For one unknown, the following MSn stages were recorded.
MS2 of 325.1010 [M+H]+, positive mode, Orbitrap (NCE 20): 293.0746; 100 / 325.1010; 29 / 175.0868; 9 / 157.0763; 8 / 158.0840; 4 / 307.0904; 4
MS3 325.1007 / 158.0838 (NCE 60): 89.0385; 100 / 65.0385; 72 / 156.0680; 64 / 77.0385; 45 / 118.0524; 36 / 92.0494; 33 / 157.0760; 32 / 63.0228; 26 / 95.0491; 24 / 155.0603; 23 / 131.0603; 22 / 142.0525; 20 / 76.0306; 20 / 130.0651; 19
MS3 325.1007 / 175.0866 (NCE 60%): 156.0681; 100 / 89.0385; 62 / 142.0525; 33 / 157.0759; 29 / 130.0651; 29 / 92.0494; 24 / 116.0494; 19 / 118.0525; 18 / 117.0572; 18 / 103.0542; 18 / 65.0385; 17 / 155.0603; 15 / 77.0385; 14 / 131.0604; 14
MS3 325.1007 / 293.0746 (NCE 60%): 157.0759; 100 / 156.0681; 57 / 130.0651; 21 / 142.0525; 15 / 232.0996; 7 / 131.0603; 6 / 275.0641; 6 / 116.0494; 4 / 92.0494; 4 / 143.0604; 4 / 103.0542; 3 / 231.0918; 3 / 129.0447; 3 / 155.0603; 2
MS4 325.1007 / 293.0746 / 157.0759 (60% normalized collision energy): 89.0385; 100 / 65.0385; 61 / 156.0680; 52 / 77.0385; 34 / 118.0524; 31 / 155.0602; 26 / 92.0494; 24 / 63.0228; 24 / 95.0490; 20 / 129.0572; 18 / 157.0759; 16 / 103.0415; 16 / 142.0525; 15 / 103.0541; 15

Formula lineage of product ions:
C18H17N2O2S+, minus C8H7O2S gives C10H10N2+
C18H17N2O2S+, minus CH4O gives C17H13N2OS+, minus C7H4OS gives C10H9N2+
FORMULA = C18H16N2O2S
SMILES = COC(=O)c1ccccc1SCc1nc2ccccc2nc1C
